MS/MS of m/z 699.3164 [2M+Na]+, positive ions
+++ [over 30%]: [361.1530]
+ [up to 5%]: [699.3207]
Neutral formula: C20H22N2O3
Looking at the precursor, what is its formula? C40H44N4NaO6+
Instrument: Bruker timsTOF Pro 2
CE: 20 eV
Collision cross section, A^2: 268.2
